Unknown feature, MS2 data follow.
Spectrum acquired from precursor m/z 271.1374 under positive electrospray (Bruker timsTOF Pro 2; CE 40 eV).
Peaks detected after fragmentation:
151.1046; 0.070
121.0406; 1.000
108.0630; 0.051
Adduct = [M+H]+
Neutral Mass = 270.1292
Formula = C12H16F2N4O
Rdbe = 6
Smiles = C1CN(C(=O)Nc2cccnc2)CCN1CC(F)F
Name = 4-(2,2-difluoroethyl)-N-(pyridin-3-yl)piperazine-1-carboxamide
